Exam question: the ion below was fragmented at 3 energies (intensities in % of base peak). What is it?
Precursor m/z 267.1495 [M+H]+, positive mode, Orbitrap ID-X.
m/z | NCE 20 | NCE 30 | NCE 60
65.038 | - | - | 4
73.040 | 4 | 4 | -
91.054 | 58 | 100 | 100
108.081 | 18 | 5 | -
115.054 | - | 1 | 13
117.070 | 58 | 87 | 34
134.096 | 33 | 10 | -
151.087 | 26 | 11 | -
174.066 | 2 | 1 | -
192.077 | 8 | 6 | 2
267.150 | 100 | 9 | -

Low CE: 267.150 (C17H19N2O+) most intense. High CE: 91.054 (C7H7+) most intense.
Main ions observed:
151.087 C8H11N2O+; 134.096 C9H12N+; 117.070 C9H9+; 115.054 C9H7+; 108.081 C7H10N+; 91.054 C7H7+
Molecular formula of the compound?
C17H18N2O
Structure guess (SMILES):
O=C(NCc1ccccc1)NC1Cc2ccccc2C1
